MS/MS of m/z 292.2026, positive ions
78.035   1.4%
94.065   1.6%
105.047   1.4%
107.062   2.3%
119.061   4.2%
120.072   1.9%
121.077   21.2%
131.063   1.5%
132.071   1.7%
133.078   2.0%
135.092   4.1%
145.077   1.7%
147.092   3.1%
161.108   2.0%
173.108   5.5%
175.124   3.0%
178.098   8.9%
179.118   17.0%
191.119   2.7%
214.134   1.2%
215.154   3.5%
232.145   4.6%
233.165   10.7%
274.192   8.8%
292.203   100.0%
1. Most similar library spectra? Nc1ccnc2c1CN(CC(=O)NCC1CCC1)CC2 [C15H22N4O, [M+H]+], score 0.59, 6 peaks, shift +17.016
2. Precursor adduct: [M+H]+
3. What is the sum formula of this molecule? C16H25N3O2
4. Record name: N-methyl-4-(4-propoxyazepan-1-yl)pyridine-2-carboxamide
5. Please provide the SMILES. CCCOC1CCCN(c2ccnc(C(=O)NC)c2)CC1
6. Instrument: Bruker timsTOF Pro 2
7. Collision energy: 20/40/60 eV combined
8. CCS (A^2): 170.4
